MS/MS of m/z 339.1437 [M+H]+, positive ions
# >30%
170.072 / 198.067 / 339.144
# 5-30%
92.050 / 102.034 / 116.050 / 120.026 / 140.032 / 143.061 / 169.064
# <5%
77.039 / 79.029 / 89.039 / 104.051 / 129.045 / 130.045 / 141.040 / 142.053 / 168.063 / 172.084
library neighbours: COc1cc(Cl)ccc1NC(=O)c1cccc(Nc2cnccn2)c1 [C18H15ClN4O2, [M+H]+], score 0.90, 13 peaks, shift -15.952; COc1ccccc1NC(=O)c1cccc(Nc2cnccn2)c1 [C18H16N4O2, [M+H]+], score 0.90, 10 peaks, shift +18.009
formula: C16H17F3N4O
fragments: 198.067 C11H8N3O+, 170.072 C10H8N3+, 143.061 C9H7N2+, 140.032 C4H5F3NO+, 120.026 C4H4F2NO+, 116.050 C8H6N+, 102.034 C7H4N+, 92.050 C6H6N+
smiles: CCN(CCC(F)(F)F)C(=O)c1cccc(Nc2cnccn2)c1
instrument: Bruker timsTOF Pro 2
collision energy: 20/40/60 eV combined
ccs: 176.0
